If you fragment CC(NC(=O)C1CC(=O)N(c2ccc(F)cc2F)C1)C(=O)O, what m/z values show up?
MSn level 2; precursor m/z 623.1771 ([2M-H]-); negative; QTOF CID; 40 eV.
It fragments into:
(311.085,1.00)[C14H13F2N2O4-] (182.046,0.55)[C8H8NO4-] (170.046,0.33)[C7H8NO4-] (138.056,0.20)[C7H8NO2-] (126.055,0.04)[C6H8NO2-] (98.025,0.03)[C4H4NO2-] (88.040,0.02)[C3H6NO2-]
CCS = 237.7
